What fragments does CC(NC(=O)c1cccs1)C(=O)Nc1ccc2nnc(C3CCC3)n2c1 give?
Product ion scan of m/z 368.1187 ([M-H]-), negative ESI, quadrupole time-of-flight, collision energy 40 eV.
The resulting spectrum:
m/z (Th):
82.997 136.023 157.052 159.068 180.012 187.100 213.078 228.089 241.110 256.084 256.120 284.116 340.087
INTENSITY:
6.1 2.6 9.5 100.0 16.5 40.5 24.8 4.1 11.6 52.5 2.5 26.9 5.9
annotation:
[C4H3S-] [C7H6NS-] [C8H5N4-] [C8H7N4-] [C8H6NO2S-] [C10H11N4-] [C11H9N4O-] [C11H10N5O-] [C13H13N4O-] [C12H10N5O2-] [C13H14N5O-] [C14H14N5O2-] [C16H14N5O2S-]
Collision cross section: 196.7
